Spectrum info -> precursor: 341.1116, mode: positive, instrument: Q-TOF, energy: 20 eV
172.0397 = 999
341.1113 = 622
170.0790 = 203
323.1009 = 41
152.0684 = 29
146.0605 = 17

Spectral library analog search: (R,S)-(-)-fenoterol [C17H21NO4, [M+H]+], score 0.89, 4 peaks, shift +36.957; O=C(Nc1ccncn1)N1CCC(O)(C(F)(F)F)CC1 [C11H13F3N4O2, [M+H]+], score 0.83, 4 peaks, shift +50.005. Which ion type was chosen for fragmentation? [M+H]+. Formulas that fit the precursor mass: C16H15F3N2O3 (+2.5 ppm), C10H20N4O7S (-2.8 ppm), C14H12N8O3 (+3.2 ppm); 88 CHNOPSFCl formulas within 10 ppm. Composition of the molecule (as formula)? C16H15F3N2O3. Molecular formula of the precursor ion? C16H16F3N2O3+. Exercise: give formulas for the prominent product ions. 323.1009 C16H14F3N2O2+, 172.0397 C10H6NO2+, 170.0790 C6H11F3NO+. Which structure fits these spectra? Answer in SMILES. O=C(c1c[nH]c(=O)c2ccccc12)N1CCC(C(F)(F)F)C1CO.
